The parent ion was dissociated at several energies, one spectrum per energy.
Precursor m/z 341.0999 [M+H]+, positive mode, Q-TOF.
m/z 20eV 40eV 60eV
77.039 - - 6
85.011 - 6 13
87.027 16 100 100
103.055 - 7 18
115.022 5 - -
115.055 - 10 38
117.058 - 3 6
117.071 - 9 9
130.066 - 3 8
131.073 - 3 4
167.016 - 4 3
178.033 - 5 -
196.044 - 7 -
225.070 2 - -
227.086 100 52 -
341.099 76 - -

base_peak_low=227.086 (C10H15N2O2S+); base_peak_high=87.027 (C4H7S+)
- Predicted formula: C15H20N2O3S2
- Putative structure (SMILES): N(C)S(=O)(=O)c1cccc2c1CCN(C(=O)C1CCSC1)C2
- What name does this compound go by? N-methyl-2-(thiolane-3-carbonyl)-1,2,3,4-tetrahydroisoquinoline-5-sulfonamide
